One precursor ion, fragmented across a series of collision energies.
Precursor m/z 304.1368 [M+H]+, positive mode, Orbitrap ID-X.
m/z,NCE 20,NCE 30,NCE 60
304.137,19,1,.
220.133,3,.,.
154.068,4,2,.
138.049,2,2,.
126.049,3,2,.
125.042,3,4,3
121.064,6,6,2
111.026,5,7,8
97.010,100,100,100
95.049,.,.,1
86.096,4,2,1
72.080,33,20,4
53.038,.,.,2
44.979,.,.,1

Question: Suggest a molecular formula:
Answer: C17H21NO2S
Question: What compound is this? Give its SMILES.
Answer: CCCN(Cc1ccsc1)C(=O)C(C)Oc1ccccc1
